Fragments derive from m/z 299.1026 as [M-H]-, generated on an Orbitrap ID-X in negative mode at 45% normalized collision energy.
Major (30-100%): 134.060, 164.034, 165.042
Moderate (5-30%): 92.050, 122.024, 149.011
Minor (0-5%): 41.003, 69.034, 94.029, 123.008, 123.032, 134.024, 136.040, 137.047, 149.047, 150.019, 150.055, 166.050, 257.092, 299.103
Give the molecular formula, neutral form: C16H16N2O4
Putative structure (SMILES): CC(=O)Nc1ccc(Oc2ccc(NC(C)=O)cc2O)cc1
Chemical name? N-(4-(4-Acetamido-2-hydroxyphenoxy)phenyl)acetamide
